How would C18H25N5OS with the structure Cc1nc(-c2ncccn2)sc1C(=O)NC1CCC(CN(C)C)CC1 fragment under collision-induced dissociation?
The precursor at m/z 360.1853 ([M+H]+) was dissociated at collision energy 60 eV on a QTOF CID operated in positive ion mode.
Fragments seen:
strong (>30%): 95.086 176.029 178.045 204.023
medium (5-30%): 70.996 93.070 106.041 134.072 136.010 137.017 221.050
weak (<5%): 73.011 77.039 79.030 91.055 140.144
